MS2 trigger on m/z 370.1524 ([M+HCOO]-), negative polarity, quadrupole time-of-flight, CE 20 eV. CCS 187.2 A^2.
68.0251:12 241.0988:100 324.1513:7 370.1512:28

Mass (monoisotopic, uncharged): 325.1539
Which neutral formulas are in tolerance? C17H19N5O2 (+1.0 ppm), C17H27NOS2 (+2.4 ppm), C16H23NO6 (+5.1 ppm), C13H27NO6S (-5.3 ppm); 30 CHNOPSFCl formulas within 10 ppm
So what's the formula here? C17H19N5O2
Structural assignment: n1ccn(CC2(O)CCN(C(=O)CCc3ccc(C#N)cc3)C2)n1
